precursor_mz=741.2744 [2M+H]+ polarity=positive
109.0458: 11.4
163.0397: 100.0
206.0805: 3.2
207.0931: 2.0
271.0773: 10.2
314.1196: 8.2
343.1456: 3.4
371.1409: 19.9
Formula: C20H19FN2O4
Fragments: 343.1456 C19H20FN2O3+; 206.0805 C11H12NO3+
Groups: amide; lactam; benzene ring; piperazine; aryl fluoride
Smiles: O=C1CN(C(=O)c2cccc3c2OCCO3)CCN1Cc1cccc(F)c1
Name: 4-(2,3-dihydro-1,4-benzodioxine-5-carbonyl)-1-[(3-fluorophenyl)methyl]piperazin-2-one
Instrument: Bruker timsTOF Pro 2
Collision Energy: 60 eV
Ccs: 256.9
